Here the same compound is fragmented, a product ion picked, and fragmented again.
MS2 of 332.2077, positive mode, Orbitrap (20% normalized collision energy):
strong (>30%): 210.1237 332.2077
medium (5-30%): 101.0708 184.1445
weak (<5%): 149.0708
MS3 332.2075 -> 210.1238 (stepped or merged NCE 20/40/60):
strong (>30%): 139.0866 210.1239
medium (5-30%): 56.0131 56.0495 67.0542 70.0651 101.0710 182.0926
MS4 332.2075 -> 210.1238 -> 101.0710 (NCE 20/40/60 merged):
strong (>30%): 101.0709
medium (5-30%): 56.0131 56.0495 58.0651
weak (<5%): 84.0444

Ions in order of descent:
C17H26N5O2+ -(C7H10N2)-> C10H16N3O2+ -(C6H7NO)-> C4H9N2O+
1. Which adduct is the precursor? [M+H]+
2. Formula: C17H25N5O2
3. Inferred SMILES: Cc1ncccc1CNC(=O)N1CCC(N2CCCNC2=O)CC1
